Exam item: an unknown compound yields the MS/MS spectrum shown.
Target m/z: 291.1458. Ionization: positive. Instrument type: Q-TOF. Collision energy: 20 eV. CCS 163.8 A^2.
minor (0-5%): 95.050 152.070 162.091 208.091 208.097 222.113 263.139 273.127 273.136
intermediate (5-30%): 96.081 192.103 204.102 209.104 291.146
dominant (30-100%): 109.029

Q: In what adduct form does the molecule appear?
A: [M+H]+
Q: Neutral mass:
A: 290.1379
Q: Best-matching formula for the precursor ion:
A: C14H19N4O3+
Q: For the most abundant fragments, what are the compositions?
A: 204.102 C12H14NO2+; 192.103 C11H14NO2+; 109.029 C6H5O2+
Q: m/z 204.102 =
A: C12H14NO2+
Q: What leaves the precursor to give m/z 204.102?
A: C2H5N3O
Q: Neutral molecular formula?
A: C14H18N4O3
Q: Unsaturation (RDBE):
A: 8
Q: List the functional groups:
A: amide; alcohol; piperidine; furan
Q: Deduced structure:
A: Cc1ccc(C(=O)N2CCCC(O)(Cn3ccnn3)C2)o1
